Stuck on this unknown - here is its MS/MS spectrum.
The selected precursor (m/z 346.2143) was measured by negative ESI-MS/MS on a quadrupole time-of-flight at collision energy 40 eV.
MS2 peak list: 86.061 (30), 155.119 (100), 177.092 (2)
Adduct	[M-H]-
Neutral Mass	347.2209
Precursor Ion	C19H28N3O3-
Formula	C19H29N3O3
Groups	amide; urea; benzene ring; piperidine
Smiles	O=C(NCC)C1CCCN(C(=O)NCc2ccccc2OC(C)C)C1
